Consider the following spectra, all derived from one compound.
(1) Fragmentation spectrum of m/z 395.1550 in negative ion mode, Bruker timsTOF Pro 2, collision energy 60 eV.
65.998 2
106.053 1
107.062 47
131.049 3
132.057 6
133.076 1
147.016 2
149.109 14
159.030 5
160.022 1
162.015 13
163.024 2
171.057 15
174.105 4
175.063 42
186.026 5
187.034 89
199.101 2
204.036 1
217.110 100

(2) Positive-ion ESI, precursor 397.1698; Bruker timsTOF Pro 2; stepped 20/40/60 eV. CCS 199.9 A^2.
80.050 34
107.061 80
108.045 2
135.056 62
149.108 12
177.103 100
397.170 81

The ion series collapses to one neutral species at 396.1623 from 395.1550 as [M-H]-, 396.1625 from 397.1698 as [M+H]+.
So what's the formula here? C21H24N4O2S
Assign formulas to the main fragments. from the [M-H]- precursor, 187.034 C10H7N2S-; 186.026 C10H6N2S-; 149.109 C9H13N2-; 132.057 C7H6N3-; 107.062 C6H7N2-
Which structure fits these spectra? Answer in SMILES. c1(C2CC2)c(C(=O)Nc2nc(-c3cc(C)ccc3OC)cs2)cnn1C(C)C
